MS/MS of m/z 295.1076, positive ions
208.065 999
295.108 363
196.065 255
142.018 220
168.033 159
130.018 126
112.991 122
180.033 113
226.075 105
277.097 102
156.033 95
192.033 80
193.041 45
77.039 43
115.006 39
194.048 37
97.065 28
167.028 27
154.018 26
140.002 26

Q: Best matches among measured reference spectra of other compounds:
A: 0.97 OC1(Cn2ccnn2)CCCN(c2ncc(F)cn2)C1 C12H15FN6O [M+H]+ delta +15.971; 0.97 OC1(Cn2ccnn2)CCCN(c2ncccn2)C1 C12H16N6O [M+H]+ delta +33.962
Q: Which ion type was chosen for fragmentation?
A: [M+H]+
Q: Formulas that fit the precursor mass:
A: C15H16F2N2S (+0.3 ppm), C10H19F4O3P (-1.6 ppm), C12H15ClN6O (+2.5 ppm), C12H23ClN2S2 (+4.1 ppm), C14H15FN2O4 (-4.3 ppm); 40 CHNOPSFCl formulas within 10 ppm
Q: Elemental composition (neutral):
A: C12H15ClN6O
Q: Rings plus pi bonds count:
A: 8
Q: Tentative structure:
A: OC1(Cn2ccnn2)CCCN(c2ncc(Cl)cn2)C1
Q: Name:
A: 1-(5-chloropyrimidin-2-yl)-3-[(1H-1,2,3-triazol-1-yl)methyl]piperidin-3-ol
Q: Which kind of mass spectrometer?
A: Bruker timsTOF Pro 2
Q: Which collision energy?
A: stepped 20/40/60 eV
Q: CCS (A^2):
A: 158.8
